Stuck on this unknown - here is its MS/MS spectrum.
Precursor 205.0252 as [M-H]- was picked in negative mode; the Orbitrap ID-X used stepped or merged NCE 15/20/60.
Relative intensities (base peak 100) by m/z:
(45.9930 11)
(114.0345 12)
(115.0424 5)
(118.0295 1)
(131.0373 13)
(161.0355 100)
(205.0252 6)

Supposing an [M-H]- ion, M works out to 205.0252 + 1.0073 = 206.0325 Da.
Searched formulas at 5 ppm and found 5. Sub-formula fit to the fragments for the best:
C7H8F2N2OS -0.3 ppm, 1%
C9H6N2O4 -1.4 ppm, 100%
C6H10ClF3O2 +1.6 ppm, 0%
m/z 161.0355 -> C8H5N2O2- (from C9H6N2O4); no match within C7H8F2N2OS.
Formula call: C9H6N2O4 | -1.4 ppm | RDBE 8
Product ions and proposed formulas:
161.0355 C8H5N2O2-, loss of carbon dioxide (CO2)
131.0373 C8H5NO-, loss of CNO3
115.0424 C8H5N-, loss of CNO4
114.0345 C8H4N-, loss of CHNO4
45.9930 NO2-, loss of C9H5NO2
Compound: 7-Nitroindole-2-carboxylic acid. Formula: C9H6N2O4. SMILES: O=C(O)c1cc2cccc([N+](=O)[O-])c2[nH]1.
Class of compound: Organoheterocyclic compounds > Indoles and derivatives > Indolecarboxylic acids and derivatives
